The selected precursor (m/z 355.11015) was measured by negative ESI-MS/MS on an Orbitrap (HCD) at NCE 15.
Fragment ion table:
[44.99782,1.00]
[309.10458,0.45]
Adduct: [M+HCOO]-
Formula: C18H15FN2O2
Smiles: O=C(Cc1ccc(F)cc1)NCc1ccc(-c2ccoc2)nc1
